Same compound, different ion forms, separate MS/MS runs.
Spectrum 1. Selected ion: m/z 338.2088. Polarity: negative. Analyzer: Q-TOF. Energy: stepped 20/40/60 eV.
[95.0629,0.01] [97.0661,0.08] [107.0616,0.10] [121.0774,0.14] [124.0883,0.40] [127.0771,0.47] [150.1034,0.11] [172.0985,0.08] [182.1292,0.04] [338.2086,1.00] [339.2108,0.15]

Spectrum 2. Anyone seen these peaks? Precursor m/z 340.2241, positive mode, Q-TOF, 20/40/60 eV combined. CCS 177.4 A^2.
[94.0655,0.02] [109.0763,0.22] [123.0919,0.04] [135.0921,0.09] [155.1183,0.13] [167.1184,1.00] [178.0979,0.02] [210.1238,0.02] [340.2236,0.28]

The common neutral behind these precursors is 339.2161 from 338.2088 as [M-H]-; 339.2168 from 340.2241 as [M+H]+.
FORMULA: C17H29N3O4
FRAGMENTS: from the [M-H]- precursor, 150.1034 C8H12N3-, 127.0771 C7H11O2-, 124.0883 C6H10N3-, 121.0774 C7H9N2-, 107.0616 C6H7N2-
SMILES: COCCn1nc(C)c(CNC(=O)C(C)(O)C2CCOCC2)c1C
NAME: 2-hydroxy-N-{[1-(2-methoxyethyl)-3,5-dimethyl-1H-pyrazol-4-yl]methyl}-2-(oxan-4-yl)propanamide
